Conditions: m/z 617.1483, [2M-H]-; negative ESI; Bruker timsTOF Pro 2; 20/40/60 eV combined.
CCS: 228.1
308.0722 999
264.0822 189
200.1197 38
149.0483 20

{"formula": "C13H15N3O4S", "smiles": "Cc1cc(NS(=O)(=O)c2cn(C)c(C)n2)ccc1C(=O)O"}
